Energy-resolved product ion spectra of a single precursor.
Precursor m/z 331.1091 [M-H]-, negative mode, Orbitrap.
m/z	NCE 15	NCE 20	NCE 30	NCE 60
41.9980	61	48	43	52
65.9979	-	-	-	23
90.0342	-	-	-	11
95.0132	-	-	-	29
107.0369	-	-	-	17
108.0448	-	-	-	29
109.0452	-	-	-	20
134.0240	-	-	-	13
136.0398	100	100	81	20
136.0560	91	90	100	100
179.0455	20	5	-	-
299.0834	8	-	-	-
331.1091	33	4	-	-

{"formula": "C17H17FN2O4", "smiles": "COC(CNC(=O)Nc1ccc2c(c1)OCO2)c1cccc(F)c1"}
